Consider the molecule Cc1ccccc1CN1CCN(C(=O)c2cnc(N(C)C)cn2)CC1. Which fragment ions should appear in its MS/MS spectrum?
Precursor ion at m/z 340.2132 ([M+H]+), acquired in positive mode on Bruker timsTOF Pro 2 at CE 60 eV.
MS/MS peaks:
strong (over 30%): 80.037, 95.061, 105.071
medium (5 to 30%): 77.039, 79.055, 103.055, 122.072, 150.067
